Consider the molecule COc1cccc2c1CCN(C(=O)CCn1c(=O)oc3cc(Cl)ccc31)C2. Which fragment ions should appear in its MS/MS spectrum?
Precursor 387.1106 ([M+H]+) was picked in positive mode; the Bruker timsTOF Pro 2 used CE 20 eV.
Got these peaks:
high (>30%): 224.012 / 387.112. mid (5-30%): 164.108 / 182.001 / 218.119.
